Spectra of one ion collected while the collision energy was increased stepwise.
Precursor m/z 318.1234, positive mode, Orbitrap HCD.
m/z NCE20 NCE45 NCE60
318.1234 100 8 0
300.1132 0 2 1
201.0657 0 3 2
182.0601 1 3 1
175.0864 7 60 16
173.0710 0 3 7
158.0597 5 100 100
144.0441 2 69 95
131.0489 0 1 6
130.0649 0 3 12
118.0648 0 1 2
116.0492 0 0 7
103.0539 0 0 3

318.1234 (C19H16N3O2+) dominates at low energy and 158.0597 (C10H8NO+) at high energy.
- What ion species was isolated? [M+H]+
- Assigned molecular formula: C19H15N3O2
- Give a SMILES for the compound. c1cccc2[nH]cc(C(=O)NCc3ccc(-c4ccoc4)nc3)c12
